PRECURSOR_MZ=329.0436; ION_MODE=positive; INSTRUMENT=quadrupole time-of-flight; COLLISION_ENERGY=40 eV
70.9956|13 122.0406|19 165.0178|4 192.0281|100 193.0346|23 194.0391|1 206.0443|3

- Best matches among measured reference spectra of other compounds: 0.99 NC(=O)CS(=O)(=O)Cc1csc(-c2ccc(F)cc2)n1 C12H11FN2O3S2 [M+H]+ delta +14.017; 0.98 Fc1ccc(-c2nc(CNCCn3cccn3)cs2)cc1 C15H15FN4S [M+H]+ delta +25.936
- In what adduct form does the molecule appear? [M+H]+
- Formulas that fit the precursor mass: C14H17O3PS2 (+2.0 ppm), C13H13FN2O3S2 (+3.5 ppm), C12H8F3N4O2P (+8.0 ppm), C10H6F6N4O2 (-9.7 ppm); 114 CHNOPSFCl formulas within 10 ppm
- Assigned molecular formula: C13H13FN2O3S2
- Fragment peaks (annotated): 192.0281 C10H7FNS+
- rdbe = 8
- Predicted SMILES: CNC(=O)CS(=O)(=O)Cc1csc(-c2ccccc2F)n1
